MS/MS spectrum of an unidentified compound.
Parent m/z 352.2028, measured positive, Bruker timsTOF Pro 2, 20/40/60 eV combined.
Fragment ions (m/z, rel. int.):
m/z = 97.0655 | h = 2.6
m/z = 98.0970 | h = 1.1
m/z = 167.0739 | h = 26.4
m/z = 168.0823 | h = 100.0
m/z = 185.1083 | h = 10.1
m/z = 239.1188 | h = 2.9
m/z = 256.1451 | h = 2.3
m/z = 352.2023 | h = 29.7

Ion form [M+H]+; neutral M computed as 352.2028 - 1.0073 = 351.1955.
Mass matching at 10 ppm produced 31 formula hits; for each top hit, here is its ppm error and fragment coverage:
C14H25N9S +0.5 ppm, 96%
C21H25N3O2 +2.4 ppm, 100%
C14H22FN9O +6.8 ppm, 100%
Candidate C21H25N3O2 preferred (+2.4 ppm, RDBE 11); candidates such as C14H22FN9O achieve the same coverage only with more heteroatom kinds.
Interpretation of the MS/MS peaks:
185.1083 C12H13N2+, loss of C9H13NO2
168.0823 C12H10N+, loss of C9H16N2O2
167.0739 C12H9N+, loss of C9H17N2O2
Substructure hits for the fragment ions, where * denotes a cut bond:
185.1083 *NC(c1ccccc1)c1ccccn1
168.0823 *C(c1ccccc1)c1ccccn1
167.0739 *C(c1ccccc1)c1ccccn1
Formula C21H25N3O2 - structure n1ccccc1C(NC(=O)CCNC(=O)C1CCCC1)c1ccccc1.
